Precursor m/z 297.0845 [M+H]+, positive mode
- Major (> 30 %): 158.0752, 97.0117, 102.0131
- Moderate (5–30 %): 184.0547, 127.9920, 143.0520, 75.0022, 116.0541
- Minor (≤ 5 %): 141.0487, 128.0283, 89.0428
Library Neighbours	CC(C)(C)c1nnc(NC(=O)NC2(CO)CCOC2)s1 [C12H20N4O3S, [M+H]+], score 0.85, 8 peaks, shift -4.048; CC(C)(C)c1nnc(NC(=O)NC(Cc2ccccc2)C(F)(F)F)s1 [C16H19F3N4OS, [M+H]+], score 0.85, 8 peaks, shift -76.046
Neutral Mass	296.0766
Formula	C12H16N4OS2
Precursor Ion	C12H17N4OS2+
Fragments	184.0547 C7H10N3OS+; 158.0752 C6H12N3S+; 127.9920 C3H2N3OS+; 102.0131 C2H4N3S+; 97.0117 C5H5S+
Smiles	CC(C)(C)c1nnc(NC(=O)NCc2cccs2)s1
Name	3-(5-tert-butyl-1,3,4-thiadiazol-2-yl)-1-[(thiophen-2-yl)methyl]urea
Instrument	Bruker timsTOF Pro 2
Collision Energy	40 eV
Ccs	170.9
